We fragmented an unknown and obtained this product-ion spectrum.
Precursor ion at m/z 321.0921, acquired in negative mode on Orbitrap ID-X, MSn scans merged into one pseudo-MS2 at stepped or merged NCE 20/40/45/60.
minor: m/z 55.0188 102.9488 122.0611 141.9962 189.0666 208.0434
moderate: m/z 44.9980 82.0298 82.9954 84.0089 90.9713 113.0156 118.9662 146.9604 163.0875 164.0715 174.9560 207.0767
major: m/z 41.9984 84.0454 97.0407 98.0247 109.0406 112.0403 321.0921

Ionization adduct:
[M-H]-
Theoretical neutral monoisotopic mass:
322.0987
Ion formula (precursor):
C15H17N2O4S-
Peak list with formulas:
112.0403 C5H6NO2-, 109.0406 C5H5N2O-, 98.0247 C4H4NO2-, 84.0454 C4H6NO-, 41.9984 CNO-
Interpret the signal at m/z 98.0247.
C4H4NO2-
Single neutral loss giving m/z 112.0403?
C10H11NO2S
Key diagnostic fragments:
41.9984 = cyanate
Assigned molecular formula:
C15H18N2O4S
Note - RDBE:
8
What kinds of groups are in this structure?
amide, imide, thiophene
Q: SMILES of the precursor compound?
C1CC(=O)N(CC(=O)NC2(c3cccs3)CCOCC2)C1=O
